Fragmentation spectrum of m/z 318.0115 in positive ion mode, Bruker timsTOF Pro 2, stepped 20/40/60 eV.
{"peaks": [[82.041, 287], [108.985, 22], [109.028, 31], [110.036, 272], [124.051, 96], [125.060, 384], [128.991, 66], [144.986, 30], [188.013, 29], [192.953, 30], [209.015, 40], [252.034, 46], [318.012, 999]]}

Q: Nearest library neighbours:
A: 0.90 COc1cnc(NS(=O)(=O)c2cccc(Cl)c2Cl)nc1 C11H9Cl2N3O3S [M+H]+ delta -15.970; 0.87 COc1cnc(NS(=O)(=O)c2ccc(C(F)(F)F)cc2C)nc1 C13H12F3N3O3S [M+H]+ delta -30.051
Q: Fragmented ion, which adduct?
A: [M+H]+
Q: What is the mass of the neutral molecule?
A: 317.0037
Q: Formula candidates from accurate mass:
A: C13H13Cl2NO2S (-0.6 ppm), C11H9ClFN3O3S (+1.6 ppm), C10H14Cl2FNO3S (-4.2 ppm), C6H7ClF3N7OS (-9.8 ppm); 79 CHNOPSFCl formulas within 10 ppm
Q: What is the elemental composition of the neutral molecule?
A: C11H9ClFN3O3S
Q: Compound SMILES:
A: COc1cnc(NS(=O)(=O)c2ccc(F)cc2Cl)nc1
